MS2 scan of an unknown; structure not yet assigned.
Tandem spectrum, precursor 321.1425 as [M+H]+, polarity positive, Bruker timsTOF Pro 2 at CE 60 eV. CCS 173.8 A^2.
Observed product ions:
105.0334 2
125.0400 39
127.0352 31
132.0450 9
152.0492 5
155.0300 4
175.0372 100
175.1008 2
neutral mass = 320.1348
fragments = 175.0372 C8H6F3O+, 152.0492 C11H6N+, 127.0352 C7H5F2+
formula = C14H19F3N2O3
rdbe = 5
smiles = CC(C)Oc1ccc(CNC(=O)NCCO)c(C(F)(F)F)c1
